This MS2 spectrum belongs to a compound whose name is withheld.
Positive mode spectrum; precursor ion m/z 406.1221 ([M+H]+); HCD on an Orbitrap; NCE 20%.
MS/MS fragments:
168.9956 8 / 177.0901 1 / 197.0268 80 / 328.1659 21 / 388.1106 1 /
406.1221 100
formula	C22H19N3O3S
smiles	CCS(=O)(=O)c1ccccc1C(=O)Nc1ccccc1-c1nc2ccccc2[nH]1
